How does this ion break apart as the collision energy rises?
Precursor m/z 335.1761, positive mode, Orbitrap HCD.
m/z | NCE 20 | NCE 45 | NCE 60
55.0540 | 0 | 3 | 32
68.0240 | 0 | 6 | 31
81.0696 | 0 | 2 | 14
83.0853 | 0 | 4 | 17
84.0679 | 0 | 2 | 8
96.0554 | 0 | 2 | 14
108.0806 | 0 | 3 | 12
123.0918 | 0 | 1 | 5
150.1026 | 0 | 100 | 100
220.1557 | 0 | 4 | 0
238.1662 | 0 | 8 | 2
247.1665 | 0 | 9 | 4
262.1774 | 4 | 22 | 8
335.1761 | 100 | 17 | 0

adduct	[M+H]+
formula	C14H22N8S
class	Organoheterocyclic compounds > Triazines > Aminotriazines
smiles	CSc1ncn(-c2nc(N(C)C)nc(N3CCCCCC3)n2)n1
name	4-(AZEPAN-1-YL)-N,N-DIMETHYL-6-[3-(METHYLSULFANYL)-1H-1,2,4-TRIAZOL-1-YL]-1,3,5-TRIAZIN-2-AMINE
